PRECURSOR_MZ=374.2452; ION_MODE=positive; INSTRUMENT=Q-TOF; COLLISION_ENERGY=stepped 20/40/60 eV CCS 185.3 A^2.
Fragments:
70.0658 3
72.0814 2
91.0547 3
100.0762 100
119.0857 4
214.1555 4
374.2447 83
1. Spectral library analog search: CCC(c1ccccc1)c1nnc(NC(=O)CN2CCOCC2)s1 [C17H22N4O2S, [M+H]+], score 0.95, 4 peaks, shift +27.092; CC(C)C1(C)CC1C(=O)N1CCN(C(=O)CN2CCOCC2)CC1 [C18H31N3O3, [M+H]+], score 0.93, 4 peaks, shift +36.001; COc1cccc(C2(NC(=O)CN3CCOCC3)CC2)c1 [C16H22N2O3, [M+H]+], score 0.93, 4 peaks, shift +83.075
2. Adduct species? [M+H]+
3. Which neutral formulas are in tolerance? C14H31N9OS (+1.9 ppm), C13H33ClFN7O2 (+2.9 ppm), C21H31N3O3 (+3.7 ppm), C21H34ClF2N (+8.4 ppm), C13H30F3N7O2 (-9.1 ppm); 27 CHNOPSFCl formulas within 10 ppm
4. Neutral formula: C21H31N3O3
5. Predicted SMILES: CC(C)(CC(=O)N1CCN(C(=O)CN2CCOCC2)CC1)c1ccccc1
